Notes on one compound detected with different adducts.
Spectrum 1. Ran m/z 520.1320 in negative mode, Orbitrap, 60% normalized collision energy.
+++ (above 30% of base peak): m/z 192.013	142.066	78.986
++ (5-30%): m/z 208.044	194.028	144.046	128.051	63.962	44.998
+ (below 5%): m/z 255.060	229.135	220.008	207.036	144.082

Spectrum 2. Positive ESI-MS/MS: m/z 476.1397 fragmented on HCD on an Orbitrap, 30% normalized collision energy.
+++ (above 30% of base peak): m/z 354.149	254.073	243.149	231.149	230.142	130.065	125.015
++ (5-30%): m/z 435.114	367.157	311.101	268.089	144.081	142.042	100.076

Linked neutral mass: 475.1338 from 520.1320 as [M+HCOO]-, 475.1324 from 476.1397 as [M+H]+
FORMULA	C23H26ClN3O4S
FRAGMENTS	from the [M+HCOO]- precursor, 192.013 C9H6NO2S-; 144.046 C9H6NO-; 142.066 C10H8N-; 78.986 CH3O2S-; 63.962 O2S-
SMILES	CCN(CC)C(=O)Cn1cc(S(=O)(=O)CC(=O)NCc2ccccc2Cl)c2ccccc21
